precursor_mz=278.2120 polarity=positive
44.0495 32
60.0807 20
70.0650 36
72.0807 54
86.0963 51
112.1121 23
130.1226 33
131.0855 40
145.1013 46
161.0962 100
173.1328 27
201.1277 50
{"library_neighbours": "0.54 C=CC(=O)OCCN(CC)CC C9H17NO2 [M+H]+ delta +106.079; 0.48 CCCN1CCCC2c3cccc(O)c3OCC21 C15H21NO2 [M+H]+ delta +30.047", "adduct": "[M+H]+", "formula": "C17H27NO2", "precursor_ion": "C17H28NO2+", "class": "Benzenoids > Indanes", "name": "Zenidolol", "smiles": "Cc1ccc(OCC(O)C(C)NC(C)C)c2c1CCC2", "instrument": "Orbitrap ID-X", "collision_energy": "45% (normalized)"}
